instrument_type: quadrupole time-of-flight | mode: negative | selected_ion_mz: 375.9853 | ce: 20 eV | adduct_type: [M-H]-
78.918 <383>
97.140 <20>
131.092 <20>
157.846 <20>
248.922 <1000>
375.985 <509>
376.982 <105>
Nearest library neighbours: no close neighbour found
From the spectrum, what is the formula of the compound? C13H16BrNO5S
Write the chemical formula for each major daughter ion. 248.922 C7H6BrO3S-, 78.918 Br-
Suggested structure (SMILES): C1CCCN(S(=O)(=O)c2ccc(OC)cc2Br)C1C(=O)O
